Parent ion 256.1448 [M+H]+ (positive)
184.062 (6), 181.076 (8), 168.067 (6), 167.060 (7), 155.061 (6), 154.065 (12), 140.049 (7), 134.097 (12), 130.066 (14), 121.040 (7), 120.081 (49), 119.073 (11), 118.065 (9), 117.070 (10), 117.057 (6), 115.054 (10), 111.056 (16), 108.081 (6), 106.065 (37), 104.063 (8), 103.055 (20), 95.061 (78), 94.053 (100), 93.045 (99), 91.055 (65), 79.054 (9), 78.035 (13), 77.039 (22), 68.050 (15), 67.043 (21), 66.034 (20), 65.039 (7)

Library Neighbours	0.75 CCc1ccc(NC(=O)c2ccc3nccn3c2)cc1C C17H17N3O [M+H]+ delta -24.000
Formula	C15H17N3O
Fragments	120.081 C8H10N+; 95.061 C5H7N2+; 94.053 C5H6N2+; 93.045 C5H5N2+; 91.055 C7H7+
Smiles	CCc1cc(NC(=O)c2ccnnc2C)ccc1C
Instrument	Bruker timsTOF Pro 2
Collision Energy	60 eV
Ccs	163.1
